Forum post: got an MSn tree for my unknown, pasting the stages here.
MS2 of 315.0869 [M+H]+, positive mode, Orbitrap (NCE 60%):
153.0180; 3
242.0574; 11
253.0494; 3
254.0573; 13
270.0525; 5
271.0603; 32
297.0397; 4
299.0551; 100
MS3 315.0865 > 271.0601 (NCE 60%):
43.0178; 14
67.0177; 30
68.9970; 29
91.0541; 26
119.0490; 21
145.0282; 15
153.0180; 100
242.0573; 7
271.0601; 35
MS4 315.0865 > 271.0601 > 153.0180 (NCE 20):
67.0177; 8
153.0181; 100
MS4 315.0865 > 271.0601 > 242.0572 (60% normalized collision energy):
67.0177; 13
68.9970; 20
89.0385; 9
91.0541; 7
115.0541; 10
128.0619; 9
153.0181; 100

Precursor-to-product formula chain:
C17H15O6+ -(C2H4O)-> C15H11O5+ -(CHO)-> C14H10O4+
Q: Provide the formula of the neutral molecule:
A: C17H14O6
Q: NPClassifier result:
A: Shikimates and Phenylpropanoids / Flavonoids
Q: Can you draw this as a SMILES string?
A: COc1cc(O)c2c(=O)cc(-c3ccc(O)c(OC)c3)oc2c1
Q: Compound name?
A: Velutin
